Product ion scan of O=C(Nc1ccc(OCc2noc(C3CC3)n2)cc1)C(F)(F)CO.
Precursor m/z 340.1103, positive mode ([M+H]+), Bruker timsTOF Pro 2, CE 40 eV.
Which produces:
272.0846;28 [C11H12F2N3O3+]
255.0572;16
254.0743;9 [C11H10F2N3O2+]
231.0578;16
230.0632;10 [C10H10F2NO3+]
224.0836;17
207.0556;19
200.0528;16 [C9H8F2NO2+]
174.0670;49
163.0745;100
162.0668;55
159.0553;11 [C9H7N2O+]
148.0394;26 [C8H6NO2+]
147.0554;53 [C8H7N2O+]
146.0716;10 [C8H8N3+]
135.0558;9
122.0607;11
120.0445;13 [C7H6NO+]
119.0609;49
108.0452;11 [C3H7FNO2+]
Collision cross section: 248.3
